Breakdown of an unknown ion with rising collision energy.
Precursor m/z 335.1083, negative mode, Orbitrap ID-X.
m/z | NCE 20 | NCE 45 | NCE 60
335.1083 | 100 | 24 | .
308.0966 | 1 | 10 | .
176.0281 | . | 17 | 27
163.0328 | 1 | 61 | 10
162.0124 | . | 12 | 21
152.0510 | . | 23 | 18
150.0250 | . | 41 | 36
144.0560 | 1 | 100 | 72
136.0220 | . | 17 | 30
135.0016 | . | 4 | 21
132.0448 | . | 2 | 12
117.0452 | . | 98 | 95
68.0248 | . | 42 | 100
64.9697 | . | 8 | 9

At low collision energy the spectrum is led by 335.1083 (C17H15N6S-); at high energy, 68.0248 (C2H2N3-) takes over.
1. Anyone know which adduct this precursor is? [M-H]-
2. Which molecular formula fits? C17H16N6S
3. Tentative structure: c1(CC)cc2c(NCc3ccc(-n4cncn4)cc3)ncnc2s1
